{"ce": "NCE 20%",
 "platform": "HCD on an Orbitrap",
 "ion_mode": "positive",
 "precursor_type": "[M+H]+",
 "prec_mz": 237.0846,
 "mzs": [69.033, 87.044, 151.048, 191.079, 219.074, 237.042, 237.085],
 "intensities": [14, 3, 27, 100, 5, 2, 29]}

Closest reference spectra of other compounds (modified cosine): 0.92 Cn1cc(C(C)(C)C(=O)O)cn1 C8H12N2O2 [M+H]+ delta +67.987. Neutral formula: C9H11F3N2O2. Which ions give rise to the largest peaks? 191.079 C8H10F3N2+; 151.048 C5H6F3N2+; 69.033 C4H5O+. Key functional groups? carboxylic acid; pyrazole; trifluoromethyl. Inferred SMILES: Cc1cn(C(C)(C)C(=O)O)nc1C(F)(F)F.
